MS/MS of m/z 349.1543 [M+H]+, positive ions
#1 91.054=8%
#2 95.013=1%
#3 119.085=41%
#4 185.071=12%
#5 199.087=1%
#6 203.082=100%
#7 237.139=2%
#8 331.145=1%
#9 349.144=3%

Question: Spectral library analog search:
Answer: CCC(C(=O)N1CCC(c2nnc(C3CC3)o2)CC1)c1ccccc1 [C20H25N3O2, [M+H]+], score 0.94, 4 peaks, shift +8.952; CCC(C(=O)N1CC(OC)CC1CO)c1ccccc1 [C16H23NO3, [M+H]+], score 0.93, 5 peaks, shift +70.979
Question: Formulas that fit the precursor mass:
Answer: C21H20N2O3 (-1.1 ppm), C16H20F4N2O2 (+2.7 ppm), C14H20N8OS (-3.0 ppm); 31 CHNOPSFCl formulas within 5 ppm
Question: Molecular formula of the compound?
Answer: C21H20N2O3
Question: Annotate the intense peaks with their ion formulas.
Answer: 203.082 C11H11N2O2+, 185.071 C11H9N2O+, 119.085 C9H11+, 91.054 C7H7+
Question: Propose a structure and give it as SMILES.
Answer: CCC(C(=O)Nc1ccccc1NC(=O)c1ccco1)c1ccccc1
Question: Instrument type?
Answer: Orbitrap ID-X
Question: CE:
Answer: 20% (normalized)
